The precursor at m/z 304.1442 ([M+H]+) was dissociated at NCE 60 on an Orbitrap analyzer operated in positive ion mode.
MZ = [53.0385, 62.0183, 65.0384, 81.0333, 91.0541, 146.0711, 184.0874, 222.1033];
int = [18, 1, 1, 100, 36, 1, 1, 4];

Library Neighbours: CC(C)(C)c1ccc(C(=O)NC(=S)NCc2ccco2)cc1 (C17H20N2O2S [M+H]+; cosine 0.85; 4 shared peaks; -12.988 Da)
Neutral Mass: 303.1372
Candidate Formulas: C19H17N3O (-0.8 ppm), C13H22ClF4N (-2.5 ppm), C9H23FN3O5P (+3.3 ppm); 15 CHNOPSFCl formulas within 5 ppm
Formula: C19H17N3O
Fragments: 91.0541 C7H7+, 81.0333 C5H5O+, 53.0385 C4H5+
Diagnostic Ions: 91.0541 = benzyl/tropylium
Class: Organoheterocyclic compounds > Benzimidazoles
Smiles: c1ccc(Cn2c(NCc3ccco3)nc3ccccc32)cc1
